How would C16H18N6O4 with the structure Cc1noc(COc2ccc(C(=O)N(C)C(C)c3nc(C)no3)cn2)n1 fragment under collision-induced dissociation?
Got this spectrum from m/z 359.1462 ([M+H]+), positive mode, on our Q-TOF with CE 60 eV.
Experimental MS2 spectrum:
>30%: 78.035 [C5H4N+] 83.025 [C3H3N2O+] 105.046 [C6H5N2+] 106.030 [C6H4NO+] 122.024 [C6H4NO2+] 133.040 [C7H5N2O+] 162.067 [C8H8N3O+] | 5-30%: 69.046 [C3H5N2+] 90.035 [C6H4N+] 94.030 [C5H4NO+] 134.024 [C7H4NO2+] 134.072 [C7H8N3+]
